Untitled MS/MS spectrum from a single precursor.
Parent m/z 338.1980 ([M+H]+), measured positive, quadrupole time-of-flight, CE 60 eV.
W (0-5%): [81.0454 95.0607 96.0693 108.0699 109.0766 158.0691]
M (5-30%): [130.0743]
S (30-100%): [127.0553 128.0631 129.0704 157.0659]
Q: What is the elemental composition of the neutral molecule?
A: C19H23N5O
Q: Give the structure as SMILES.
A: n1nccn1C1CN(C(=O)c2ccc3c(c2)CCC=C3)CC1N(C)C
Q: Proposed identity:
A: (3R,4S)-1-(7,8-dihydronaphthalene-2-carbonyl)-N,N-dimethyl-4-(1H-1,2,3-triazol-1-yl)pyrrolidin-3-amine
